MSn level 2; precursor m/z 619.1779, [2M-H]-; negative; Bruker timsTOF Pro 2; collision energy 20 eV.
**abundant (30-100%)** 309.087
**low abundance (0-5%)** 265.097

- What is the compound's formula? C15H13F3N2O2
- What's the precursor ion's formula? C30H25F6N4O4-
- Calculate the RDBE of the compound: 9
